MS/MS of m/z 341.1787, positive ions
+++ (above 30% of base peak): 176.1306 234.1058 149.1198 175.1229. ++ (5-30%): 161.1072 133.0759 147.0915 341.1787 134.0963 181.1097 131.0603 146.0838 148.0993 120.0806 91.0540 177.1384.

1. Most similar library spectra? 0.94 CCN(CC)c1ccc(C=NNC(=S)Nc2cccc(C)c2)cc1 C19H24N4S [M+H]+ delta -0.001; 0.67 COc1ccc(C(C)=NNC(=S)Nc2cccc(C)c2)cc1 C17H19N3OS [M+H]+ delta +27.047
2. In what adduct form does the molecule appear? [M+H]+
3. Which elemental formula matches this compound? C19H24N4S
4. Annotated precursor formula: C19H25N4S+
5. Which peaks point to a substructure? 91.0540 = benzyl/tropylium
6. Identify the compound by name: 4-(diethylamino)benzaldehyde N-benzylthiosemicarbazone
7. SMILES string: CCN(CC)c1ccc(C=NNC(=S)NCc2ccccc2)cc1
8. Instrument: Orbitrap ID-X
9. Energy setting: stepped or merged NCE 20/30/60
